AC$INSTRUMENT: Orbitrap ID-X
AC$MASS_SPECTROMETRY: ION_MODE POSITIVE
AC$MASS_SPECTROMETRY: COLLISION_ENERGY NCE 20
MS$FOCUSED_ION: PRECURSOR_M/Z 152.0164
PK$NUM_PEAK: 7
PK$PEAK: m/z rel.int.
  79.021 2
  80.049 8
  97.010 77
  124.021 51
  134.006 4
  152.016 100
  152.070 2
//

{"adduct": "[M+H-H2O]+", "formula": "C7H7NO2S", "groups": "carboxylic acid; thiazole", "smiles": "O=C(O)c1ncsc1C1CC1"}
